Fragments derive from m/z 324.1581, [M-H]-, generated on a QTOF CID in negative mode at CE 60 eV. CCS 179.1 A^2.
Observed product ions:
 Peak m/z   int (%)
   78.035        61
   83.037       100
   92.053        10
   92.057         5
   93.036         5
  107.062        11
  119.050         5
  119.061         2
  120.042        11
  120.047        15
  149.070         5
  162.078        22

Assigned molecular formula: C16H19N7O. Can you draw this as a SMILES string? Cc1nc2ncnn2c(NCCC(=O)NCc2ccncc2)c1C.
